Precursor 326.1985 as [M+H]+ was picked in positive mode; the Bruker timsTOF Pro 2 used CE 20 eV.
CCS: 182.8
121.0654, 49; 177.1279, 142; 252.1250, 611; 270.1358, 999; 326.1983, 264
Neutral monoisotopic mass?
325.1903
Anyone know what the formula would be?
C18H23N5O
Annotate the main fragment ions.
270.1358 C14H16N5O+, 252.1250 C14H14N5+, 177.1279 C12H17O+, 121.0654 C8H9O+
Substructure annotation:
benzene ring; pyrazole; pyrimidine
Connectivity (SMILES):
c1nn(C)c2ncnc(NCc3cccc(COC(C)(C)C)c3)c12
